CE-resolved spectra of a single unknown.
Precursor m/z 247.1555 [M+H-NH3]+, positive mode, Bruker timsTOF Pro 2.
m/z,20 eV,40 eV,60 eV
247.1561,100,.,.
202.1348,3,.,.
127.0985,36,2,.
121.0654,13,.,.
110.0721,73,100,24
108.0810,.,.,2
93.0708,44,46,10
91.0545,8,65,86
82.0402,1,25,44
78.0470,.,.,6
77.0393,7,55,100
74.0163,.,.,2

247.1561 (C13H19N4O+) rules the low-energy spectrum, and 77.0393 (C6H5+) rules the high-energy one.
FRAGMENTS: 127.0985 C5H11N4+, 121.0654 C8H9O+, 110.0721 C5H8N3+, 93.0708 C7H9+, 91.0545 C7H7+, 82.0402 C3H4N3+, 77.0393 C6H5+
FORMULA: C13H21N5O
SMILES: C1C(C(=O)NCc2cnn(CC)n2)CC2C(N)CC12
NAME: 6-amino-N-[(2-ethyl-2H-1,2,3-triazol-4-yl)methyl]bicyclo[3.2.0]heptane-3-carboxamide
